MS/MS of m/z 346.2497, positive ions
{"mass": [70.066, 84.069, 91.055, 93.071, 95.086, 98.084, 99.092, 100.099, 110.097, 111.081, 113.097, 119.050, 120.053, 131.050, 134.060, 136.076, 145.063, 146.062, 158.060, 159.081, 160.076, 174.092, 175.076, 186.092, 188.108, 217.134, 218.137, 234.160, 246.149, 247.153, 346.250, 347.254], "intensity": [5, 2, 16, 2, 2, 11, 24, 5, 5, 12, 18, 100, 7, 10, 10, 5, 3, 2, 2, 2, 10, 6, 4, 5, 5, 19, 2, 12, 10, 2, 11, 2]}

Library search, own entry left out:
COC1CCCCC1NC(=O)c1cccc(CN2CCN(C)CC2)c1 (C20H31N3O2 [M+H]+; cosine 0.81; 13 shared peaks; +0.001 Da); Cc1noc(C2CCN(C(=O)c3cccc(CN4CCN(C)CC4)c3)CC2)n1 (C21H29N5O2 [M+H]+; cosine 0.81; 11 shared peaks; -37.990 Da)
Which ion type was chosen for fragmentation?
[M+H]+
Which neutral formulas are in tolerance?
C20H31N3O2 (+2.3 ppm), C19H36ClNO2 (-3.0 ppm), C10H29F2N9O2 (+3.5 ppm), C18H30F3N3 (+9.4 ppm); 14 CHNOPSFCl formulas within 10 ppm
Give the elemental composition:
C20H31N3O2
Precursor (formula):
C20H32N3O2+
Fragment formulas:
234.160 C13H20N3O+, 217.134 C13H17N2O+, 119.050 C8H7O+, 113.097 C7H13O+, 111.081 C7H11O+, 99.092 C5H11N2+, 98.084 C5H10N2+, 91.055 C7H7+
Which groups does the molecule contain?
amide, tertiary amine, benzene ring, piperazine
What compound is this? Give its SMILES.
CN1CCN(Cc2cccc(C(=O)NC3CCCOC3(C)C)c2)CC1
MS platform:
Bruker timsTOF Pro 2
Energy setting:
40 eV
CCS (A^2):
196.8
